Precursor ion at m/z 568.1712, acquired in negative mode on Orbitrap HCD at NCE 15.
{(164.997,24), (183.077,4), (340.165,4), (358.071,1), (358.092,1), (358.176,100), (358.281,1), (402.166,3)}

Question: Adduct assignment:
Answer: [M-H]-
Question: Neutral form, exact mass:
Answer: 569.1785
Question: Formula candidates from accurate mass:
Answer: C26H27F4N3O7 (-0.1 ppm), C32H23N7O4 (-4.7 ppm), C32H28F5NOS (-4.7 ppm); 287 CHNOPSFCl formulas within 5 ppm
Question: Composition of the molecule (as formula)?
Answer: C26H27F4N3O7
Question: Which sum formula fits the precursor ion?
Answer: C26H26F4N3O7-
Question: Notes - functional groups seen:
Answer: carboxylic acid, amide, ketone, benzene ring, aryl fluoride
Question: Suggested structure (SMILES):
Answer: CC(NC(=O)C(=O)Nc1ccccc1C(C)(C)C)C(=O)NC(CC(=O)O)C(=O)COc1c(F)c(F)cc(F)c1F
Question: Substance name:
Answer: Emricasan
